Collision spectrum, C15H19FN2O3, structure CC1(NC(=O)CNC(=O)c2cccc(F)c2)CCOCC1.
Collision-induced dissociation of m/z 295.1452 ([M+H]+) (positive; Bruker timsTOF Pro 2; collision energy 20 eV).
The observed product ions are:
197.0732 12 C9H10FN2O2+
180.0455 100 C9H7FNO2+
152.0508 33 C8H7FNO+
123.0247 19 C7H4FO+
116.1076 4 C6H14NO+
99.0814 4 C6H11O+
81.0708 3 C6H9+
Ion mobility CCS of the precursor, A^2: 241.4
